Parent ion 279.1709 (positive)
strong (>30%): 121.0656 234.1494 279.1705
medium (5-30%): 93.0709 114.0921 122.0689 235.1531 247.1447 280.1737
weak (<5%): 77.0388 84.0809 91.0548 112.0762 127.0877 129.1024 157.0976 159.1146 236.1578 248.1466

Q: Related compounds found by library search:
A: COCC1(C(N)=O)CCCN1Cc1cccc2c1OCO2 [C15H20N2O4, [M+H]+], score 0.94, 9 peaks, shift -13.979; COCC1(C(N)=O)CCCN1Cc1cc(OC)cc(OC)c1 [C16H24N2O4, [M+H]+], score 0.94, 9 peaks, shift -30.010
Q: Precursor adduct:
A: [M+H]+
Q: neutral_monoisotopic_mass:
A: 278.1630
Q: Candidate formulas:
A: C8H22N8OS (-0.4 ppm), C12H23FN2O4 (-2.0 ppm), C15H22N2O3 (+2.1 ppm), C9H23N6O2P (+5.8 ppm); 12 CHNOPSFCl formulas within 10 ppm
Q: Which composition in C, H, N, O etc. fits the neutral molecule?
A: C15H22N2O3
Q: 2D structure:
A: COCC1(C(N)=O)CCCN1Cc1ccc(CO)cc1
Q: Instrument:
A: Bruker timsTOF Pro 2
Q: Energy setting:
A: 20 eV
Q: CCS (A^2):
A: 165.9
